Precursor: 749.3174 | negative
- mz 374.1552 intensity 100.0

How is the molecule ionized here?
[2M-H]-
Enter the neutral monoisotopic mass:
375.1617
What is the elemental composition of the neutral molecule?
C19H25N3O3S
Precursor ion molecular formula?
C38H49N6O6S2-
Instrument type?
Bruker timsTOF Pro 2
CE:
20 eV
Collision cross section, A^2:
270.1
